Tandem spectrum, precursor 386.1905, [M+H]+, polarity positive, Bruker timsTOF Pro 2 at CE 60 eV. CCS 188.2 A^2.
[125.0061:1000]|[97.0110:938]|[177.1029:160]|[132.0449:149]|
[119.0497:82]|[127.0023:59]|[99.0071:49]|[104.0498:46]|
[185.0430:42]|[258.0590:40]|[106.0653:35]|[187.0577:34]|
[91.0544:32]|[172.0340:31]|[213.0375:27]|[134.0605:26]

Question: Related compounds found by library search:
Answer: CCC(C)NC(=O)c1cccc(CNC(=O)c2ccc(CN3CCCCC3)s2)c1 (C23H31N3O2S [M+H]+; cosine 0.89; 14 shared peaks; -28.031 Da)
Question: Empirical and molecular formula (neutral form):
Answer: C21H27N3O2S
Question: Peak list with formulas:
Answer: 258.0590 C14H12NO2S+; 177.1029 C10H13N2O+; 132.0449 C8H6NO+; 125.0061 C6H5OS+; 119.0497 C8H7O+; 106.0653 C7H8N+; 104.0498 C7H6N+; 97.0110 C5H5S+
Question: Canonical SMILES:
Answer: CCNC(=O)c1cccc(CNC(=O)c2ccc(CN3CCCCC3)s2)c1
